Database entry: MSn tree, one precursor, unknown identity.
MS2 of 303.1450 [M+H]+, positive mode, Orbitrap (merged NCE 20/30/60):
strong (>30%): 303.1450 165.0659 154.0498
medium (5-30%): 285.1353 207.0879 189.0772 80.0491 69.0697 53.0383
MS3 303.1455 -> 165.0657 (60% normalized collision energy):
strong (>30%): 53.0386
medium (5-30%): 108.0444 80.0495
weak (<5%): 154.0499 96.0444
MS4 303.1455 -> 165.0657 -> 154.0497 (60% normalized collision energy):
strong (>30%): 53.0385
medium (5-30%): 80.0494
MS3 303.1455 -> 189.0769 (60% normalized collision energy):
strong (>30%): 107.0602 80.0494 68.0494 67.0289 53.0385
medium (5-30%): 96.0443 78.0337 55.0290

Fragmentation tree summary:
C15H19N4O3+ -(C7H10N2O)-> C8H9N2O2+
C15H19N4O3+ -(C6H10O2)-> C9H9N4O+
{"formula": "C15H18N4O3", "class": "Organic acids and derivatives > Carboxylic acids and derivatives > Carboxylic acid derivatives", "smiles": "O=C(NCc1noc(C2CCCC2)n1)c1coc(C2CC2)n1"}
